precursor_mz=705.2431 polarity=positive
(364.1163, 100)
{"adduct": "[2M+Na]+", "formula": "C19H19NO5", "fragments": "364.1163 C19H19NNaO5+", "instrument": "Bruker timsTOF Pro 2", "collision_energy": "40 eV", "ccs": "261.5"}
